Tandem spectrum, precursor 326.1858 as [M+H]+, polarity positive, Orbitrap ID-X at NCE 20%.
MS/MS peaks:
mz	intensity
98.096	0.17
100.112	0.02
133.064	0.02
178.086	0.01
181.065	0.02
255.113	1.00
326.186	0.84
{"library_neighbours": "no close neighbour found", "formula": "C19H23N3O2", "rdbe": "10", "smiles": "O=C(NCc1ccccc1)c1ccc(=O)n(CCN2CCCC2)c1", "name": "N-BENZYL-6-OXO-1-[2-(PYRROLIDIN-1-YL)ETHYL]-1,6-DIHYDROPYRIDINE-3-CARBOXAMIDE"}
